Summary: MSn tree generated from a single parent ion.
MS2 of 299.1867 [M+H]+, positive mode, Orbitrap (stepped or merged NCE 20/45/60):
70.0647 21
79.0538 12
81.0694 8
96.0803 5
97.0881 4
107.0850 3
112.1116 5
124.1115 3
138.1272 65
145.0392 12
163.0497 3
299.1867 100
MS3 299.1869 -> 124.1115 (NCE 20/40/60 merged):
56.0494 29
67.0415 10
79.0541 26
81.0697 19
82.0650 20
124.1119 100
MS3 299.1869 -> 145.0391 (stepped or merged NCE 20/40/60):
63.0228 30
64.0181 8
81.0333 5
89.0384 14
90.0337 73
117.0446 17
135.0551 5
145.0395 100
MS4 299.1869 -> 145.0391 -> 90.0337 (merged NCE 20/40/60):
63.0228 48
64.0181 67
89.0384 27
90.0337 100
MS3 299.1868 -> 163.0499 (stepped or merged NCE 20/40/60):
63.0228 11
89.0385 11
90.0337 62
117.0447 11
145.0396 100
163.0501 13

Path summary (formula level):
C17H23N4O+ -(C9H9N3O)-> C8H14N+
C17H23N4O+ -(C9H18N2)-> C8H5N2O+ -(C2HNO)-> C6H4N+
Q: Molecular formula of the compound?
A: C17H22N4O
Q: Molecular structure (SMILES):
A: CN1C2CCCC1CC(NC(=O)c1n[nH]c3ccccc13)C2
